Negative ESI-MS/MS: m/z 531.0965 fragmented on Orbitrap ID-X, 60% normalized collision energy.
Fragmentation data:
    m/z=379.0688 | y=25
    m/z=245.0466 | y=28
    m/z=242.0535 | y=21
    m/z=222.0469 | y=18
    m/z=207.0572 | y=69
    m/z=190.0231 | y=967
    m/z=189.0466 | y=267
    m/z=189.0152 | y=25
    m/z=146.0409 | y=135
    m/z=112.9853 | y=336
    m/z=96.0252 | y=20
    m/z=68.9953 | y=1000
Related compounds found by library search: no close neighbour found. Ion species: [M+Cl]-. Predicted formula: C24H16F4N6O2.
